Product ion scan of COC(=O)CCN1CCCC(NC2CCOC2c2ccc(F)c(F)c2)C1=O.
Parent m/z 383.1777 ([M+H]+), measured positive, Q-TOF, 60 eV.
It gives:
**abundant** 127.036
**less abundant** 70.065, 82.065, 133.045, 141.015, 153.052, 156.102
Ion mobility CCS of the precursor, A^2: 185.3
